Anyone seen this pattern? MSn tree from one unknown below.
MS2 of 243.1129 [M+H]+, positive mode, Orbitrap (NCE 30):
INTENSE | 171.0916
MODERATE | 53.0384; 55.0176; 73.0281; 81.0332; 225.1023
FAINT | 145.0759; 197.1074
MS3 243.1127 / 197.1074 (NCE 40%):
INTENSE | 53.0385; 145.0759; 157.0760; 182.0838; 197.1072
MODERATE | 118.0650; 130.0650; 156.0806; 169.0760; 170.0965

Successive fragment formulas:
C14H15N2O2+, minus CH2O2 gives C13H13N2+
Q: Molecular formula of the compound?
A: C14H14N2O2
Q: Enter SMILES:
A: C1CC(C(=O)O)C1n1cc(-c2ccccc2)cn1
Q: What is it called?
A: 2-(4-phenyl-1H-pyrazol-1-yl)cyclobutane-1-carboxylic acid
